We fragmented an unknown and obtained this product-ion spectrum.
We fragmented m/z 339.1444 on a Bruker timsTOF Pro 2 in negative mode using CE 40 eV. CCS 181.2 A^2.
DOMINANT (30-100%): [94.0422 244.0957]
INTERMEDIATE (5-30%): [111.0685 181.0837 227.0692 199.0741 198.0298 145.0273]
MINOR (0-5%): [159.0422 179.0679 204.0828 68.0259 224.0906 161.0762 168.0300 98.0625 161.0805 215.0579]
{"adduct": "[M-H]-", "formula": "C16H19F3N4O", "groups": "amide, benzene ring, trifluoromethyl", "smiles": "CCC(Cc1ccc(C(F)(F)F)cc1)C(=O)NC(C)c1nc[nH]n1"}
